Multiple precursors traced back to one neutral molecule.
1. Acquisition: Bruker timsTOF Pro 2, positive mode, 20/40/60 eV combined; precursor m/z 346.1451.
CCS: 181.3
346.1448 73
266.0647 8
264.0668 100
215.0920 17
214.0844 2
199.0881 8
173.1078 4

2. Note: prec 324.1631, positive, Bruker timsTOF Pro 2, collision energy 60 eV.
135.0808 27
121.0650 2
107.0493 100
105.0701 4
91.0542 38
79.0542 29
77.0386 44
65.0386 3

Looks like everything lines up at 323.1559 from 346.1451 as [M+Na]+; 323.1558 from 324.1631 as [M+H]+ neutral.
1. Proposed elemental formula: C17H25NO3S
2. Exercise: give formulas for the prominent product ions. from the [M+Na]+ precursor, 264.0668 C11H15NNaO3S+, 215.0920 C11H14NNaO2+
3. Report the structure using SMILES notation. CCOc1cccc(CNC(=O)CS(=O)C2CCCCC2)c1
